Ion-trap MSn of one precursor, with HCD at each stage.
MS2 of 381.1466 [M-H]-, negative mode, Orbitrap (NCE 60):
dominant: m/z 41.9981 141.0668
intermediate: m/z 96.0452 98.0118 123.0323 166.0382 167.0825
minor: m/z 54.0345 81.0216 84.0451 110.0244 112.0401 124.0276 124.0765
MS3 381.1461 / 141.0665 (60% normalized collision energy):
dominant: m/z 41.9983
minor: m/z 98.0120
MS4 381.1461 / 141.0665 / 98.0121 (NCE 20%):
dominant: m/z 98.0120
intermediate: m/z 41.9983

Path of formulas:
C18H22FN2O6-, minus C12H13FO4 gives C6H9N2O2-, minus C3H7 gives C3H2N2O2-
{"formula": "C18H23FN2O6", "smiles": "CC(C)C(NC(=O)OCc1ccccc1)C(=O)NC(CC(=O)O)C(=O)CF"}
